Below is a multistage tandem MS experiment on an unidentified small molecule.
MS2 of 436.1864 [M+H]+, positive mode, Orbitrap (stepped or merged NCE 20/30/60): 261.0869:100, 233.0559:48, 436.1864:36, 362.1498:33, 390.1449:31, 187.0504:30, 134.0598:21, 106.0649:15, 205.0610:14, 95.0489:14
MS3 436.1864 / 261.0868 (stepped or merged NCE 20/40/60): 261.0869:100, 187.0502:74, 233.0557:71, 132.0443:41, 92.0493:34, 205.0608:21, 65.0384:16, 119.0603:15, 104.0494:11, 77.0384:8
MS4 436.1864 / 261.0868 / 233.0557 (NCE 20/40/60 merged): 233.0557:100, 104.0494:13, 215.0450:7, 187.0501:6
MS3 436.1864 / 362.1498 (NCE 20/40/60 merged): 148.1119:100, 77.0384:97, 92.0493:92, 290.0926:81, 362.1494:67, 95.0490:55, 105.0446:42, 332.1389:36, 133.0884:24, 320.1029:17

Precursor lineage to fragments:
C24H26N3O5+, minus C11H13NO gives C13H13N2O4+, minus C2H4 gives C11H9N2O4+
C24H26N3O5+, minus C3H6O2 gives C21H20N3O3+
{"formula": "C24H25N3O5", "smiles": "C(Oc1cc(=O)n(-c2ccccc2)nc1C(=O)OCC)C(=O)Nc1ccc(C(C)C)cc1"}
